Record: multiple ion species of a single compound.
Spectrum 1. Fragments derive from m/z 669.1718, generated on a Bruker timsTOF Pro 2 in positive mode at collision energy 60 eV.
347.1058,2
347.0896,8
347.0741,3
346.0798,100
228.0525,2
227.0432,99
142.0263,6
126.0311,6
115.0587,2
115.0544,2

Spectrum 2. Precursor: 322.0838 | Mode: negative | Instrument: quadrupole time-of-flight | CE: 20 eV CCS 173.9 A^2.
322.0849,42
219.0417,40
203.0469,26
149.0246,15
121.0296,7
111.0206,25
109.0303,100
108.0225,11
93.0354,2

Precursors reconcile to 323.0913 from 669.1718 as [2M+Na]+; 323.0911 from 322.0838 as [M-H]-.
What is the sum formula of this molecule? C17H13N3O4
Exercise: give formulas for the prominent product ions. from the [M-H]- precursor, 203.0469 C10H7N2O3-; 149.0246 C8H5O3-; 121.0296 C7H5O2-; 109.0303 C6H5O2-
Any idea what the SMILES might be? O=C(Nc1nonc1-c1ccccc1)C1COc2ccccc2O1
